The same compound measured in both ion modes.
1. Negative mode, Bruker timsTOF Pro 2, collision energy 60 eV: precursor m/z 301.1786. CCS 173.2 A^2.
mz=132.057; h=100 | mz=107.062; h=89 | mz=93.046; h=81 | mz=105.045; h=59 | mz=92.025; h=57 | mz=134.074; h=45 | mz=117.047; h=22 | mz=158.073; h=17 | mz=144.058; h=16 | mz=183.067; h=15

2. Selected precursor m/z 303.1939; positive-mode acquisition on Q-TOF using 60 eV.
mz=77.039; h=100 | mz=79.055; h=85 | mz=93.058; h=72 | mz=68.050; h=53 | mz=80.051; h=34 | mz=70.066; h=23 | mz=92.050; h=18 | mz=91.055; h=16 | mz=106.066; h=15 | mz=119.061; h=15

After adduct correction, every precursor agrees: 302.1859 from 301.1786 as [M-H]-; 302.1866 from 303.1939 as [M+H]+.
Which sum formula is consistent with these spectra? C15H22N6O. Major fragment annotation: from the [M+H]+ precursor, 93.058 C6H7N+; 92.050 C6H6N+; 80.051 C5H6N+; 70.066 C4H8N+; 68.050 C4H6N+. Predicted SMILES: COC1CC(c2ncc[nH]2)N(Cc2cn(CC3CC3)nn2)C1.
